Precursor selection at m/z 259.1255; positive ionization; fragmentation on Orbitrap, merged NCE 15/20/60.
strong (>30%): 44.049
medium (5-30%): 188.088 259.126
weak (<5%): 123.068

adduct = [M+H]+
formula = C12H16F2N2O2
groups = amide, primary amine, benzene ring
smiles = c1cc(NC(=O)C(C)N)cc(OCC(F)F)c1C
